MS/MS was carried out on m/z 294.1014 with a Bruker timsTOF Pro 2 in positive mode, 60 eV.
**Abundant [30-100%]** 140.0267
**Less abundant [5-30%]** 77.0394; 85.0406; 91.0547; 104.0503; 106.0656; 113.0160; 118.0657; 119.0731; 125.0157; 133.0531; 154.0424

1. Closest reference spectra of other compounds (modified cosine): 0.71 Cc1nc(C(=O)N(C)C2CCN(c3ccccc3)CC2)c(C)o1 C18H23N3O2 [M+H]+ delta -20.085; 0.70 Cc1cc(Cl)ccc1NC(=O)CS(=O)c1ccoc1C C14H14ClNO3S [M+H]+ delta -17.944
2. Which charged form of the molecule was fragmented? [M+H]+
3. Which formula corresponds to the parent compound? C14H16ClN3O2
4. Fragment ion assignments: 140.0267 C7H7ClN+; 118.0657 C8H8N+; 106.0656 C7H8N+
5. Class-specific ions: 125.0157 = chlorobenzyl; 77.0394 = phenyl
6. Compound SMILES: CCn1cc(OCC(=O)Nc2cc(Cl)ccc2C)cn1
